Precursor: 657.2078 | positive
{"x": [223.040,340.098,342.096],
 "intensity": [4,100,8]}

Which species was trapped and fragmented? [2M+Na]+. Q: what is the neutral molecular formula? C17H19NO3S. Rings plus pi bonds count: 9. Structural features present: methoxy, aniline nitrogen, sulfonamide, benzene ring. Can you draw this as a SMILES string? COc1cc(C)c(C)cc1S(=O)(=O)N1CCc2ccccc21. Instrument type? Bruker timsTOF Pro 2. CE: 20/40/60 eV combined. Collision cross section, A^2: 251.8.
